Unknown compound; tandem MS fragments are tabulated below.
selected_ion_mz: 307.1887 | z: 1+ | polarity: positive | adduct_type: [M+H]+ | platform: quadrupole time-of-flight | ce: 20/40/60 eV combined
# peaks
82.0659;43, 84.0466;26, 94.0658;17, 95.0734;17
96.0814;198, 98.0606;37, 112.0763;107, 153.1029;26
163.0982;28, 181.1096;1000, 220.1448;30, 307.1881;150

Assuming [M+H]+, what neutral mass results? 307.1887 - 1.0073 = 306.1814 Da.
At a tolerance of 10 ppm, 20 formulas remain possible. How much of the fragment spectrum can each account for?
C11H23FN6O3 -0.5 ppm, 97%
C12H27N4O3P -2.1 ppm, 95%
C14H22N6O2 +3.3 ppm, 98%
C9H23ClN10 +6.1 ppm, 95%
Formula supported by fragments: C14H22N6O2, +3.3 ppm, RDBE 7.
Main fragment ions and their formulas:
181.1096 C8H13N4O+, loss of C6H10N2O
112.0763 C6H10NO+, loss of C8H13N5O
98.0606 C5H8NO+, loss of C9H15N5O
96.0814 C6H10N+, loss of C8H13N5O2
82.0659 C5H8N+, loss of C9H15N5O2
Matched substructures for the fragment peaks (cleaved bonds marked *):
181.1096 *CN1CCC(O)(Cn2ccnn2)C1
112.0763 *CN1CCC(O)(C*)C1
The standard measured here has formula C14H22N6O2 and structure CC(C)(C)c1nc(CN2CCC(O)(Cn3ccnn3)C2)no1.
